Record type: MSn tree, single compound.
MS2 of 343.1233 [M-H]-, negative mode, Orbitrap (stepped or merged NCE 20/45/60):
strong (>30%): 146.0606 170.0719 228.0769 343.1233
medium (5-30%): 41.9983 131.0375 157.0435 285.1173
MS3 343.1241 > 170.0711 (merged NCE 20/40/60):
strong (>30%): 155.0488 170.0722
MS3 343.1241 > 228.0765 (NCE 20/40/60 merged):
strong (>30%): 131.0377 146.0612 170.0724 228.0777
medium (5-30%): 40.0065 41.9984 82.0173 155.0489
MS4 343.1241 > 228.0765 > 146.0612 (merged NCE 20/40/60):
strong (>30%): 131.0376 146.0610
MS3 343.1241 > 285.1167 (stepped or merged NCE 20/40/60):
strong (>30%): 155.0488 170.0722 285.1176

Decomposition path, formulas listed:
C17H19N4O2S- -(C2H2O2)-> C15H17N4S-
FORMULA	C17H20N4O2S
SMILES	CC(C)Cc1nnc(NC(=O)COc2cccc3c2ccn3C)s1
NAME	N-(5-isobutyl-1,3,4-thiadiazol-2-yl)-2-[(1-methyl-1H-indol-4-yl)oxy]acetamide
